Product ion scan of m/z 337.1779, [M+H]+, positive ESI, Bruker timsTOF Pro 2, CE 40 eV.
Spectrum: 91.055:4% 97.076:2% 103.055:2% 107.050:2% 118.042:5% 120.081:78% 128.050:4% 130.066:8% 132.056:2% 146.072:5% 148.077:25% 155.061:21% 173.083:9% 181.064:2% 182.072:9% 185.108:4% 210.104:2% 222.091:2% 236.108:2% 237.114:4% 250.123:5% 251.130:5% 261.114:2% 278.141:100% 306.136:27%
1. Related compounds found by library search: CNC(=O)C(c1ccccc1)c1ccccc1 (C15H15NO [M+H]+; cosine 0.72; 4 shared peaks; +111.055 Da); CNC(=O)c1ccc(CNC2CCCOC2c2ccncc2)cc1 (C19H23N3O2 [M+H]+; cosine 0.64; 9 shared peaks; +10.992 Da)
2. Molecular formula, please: C18H20N6O
3. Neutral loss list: CH5N (methylamine) to 306.136
4. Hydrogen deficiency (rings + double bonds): 12
5. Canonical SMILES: CNC(=O)c1ccc(CNc2cncc(-n3nc(C)cc3C)n2)cc1
6. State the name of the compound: 4-({[6-(3,5-dimethyl-1H-pyrazol-1-yl)pyrazin-2-yl]amino}methyl)-N-methylbenzamide
